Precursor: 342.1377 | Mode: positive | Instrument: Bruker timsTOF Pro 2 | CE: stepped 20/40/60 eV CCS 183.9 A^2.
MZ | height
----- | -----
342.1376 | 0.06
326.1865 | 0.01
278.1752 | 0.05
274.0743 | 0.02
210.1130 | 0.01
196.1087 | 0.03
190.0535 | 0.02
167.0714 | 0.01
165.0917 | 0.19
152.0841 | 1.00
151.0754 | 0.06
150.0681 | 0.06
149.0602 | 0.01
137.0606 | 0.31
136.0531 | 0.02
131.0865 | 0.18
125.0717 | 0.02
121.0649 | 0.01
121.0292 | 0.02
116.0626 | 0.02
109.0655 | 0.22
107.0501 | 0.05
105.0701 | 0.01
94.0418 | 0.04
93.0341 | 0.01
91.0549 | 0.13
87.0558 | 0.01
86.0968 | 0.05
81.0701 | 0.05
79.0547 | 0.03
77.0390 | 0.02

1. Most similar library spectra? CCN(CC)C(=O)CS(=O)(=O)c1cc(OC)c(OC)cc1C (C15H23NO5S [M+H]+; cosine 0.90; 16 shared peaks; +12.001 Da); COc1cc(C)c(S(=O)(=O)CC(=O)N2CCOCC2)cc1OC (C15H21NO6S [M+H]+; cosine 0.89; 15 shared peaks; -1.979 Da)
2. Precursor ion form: [M+H]+
3. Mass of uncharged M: 341.1297
4. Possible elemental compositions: C11H18F3N5O4 (-1.9 ppm), C16H23NO5S (+2.1 ppm), C20H15N5O (+8.1 ppm), C11H21F2N5O3S (-8.5 ppm); 53 CHNOPSFCl formulas within 10 ppm
5. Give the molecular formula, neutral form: C16H23NO5S
6. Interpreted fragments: 152.0841 C9H12O2+, 137.0606 C8H9O2+, 109.0655 C7H9O+
7. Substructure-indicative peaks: 77.0390 = phenyl
8. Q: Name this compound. N-cyclopentyl-2-(4,5-dimethoxy-2-methylbenzenesulfonyl)acetamide
9. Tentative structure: COc1cc(C)c(S(=O)(=O)CC(=O)NC2CCCC2)cc1OC
